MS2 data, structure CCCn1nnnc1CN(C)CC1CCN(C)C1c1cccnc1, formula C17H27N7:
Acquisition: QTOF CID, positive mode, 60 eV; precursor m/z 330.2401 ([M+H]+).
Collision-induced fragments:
m/z 78.033 ... 247, 80.050 ... 257, 92.049 ... 999, 94.065 ... 833, 115.055 ... 99, 117.058 ... 687, 118.066 ... 257, 119.060 ... 129, 130.066 ... 659, 132.082 ... 445, 135.092 ... 124, 142.065 ... 119, 144.067 ... 112, 144.079 ... 186, 145.076 ... 103, 157.076 ... 395, 157.087 ... 110, 158.084 ... 332, 171.091 ... 197, 173.109 ... 706
